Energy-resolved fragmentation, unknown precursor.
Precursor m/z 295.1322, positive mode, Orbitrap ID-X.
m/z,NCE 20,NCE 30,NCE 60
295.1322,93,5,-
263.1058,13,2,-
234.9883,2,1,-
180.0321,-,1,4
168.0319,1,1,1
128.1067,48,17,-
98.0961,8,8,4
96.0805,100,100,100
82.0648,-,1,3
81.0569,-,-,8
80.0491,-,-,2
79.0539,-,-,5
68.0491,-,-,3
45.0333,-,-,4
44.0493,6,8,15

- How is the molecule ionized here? [M+H]+
- Write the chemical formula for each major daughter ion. 263.1058 C13H16ClN4+, 128.1067 C7H14NO+, 96.0805 C6H10N+, 44.0493 C2H6N+
- From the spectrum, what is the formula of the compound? C14H19ClN4O
- Inferred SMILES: COCC1(CNc2nc(C)c(C#N)cc2Cl)CCCN1
- Identified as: 5-chloro-6-({[2-(methoxymethyl)pyrrolidin-2-yl]methyl}amino)-2-methylpyridine-3-carbonitrile
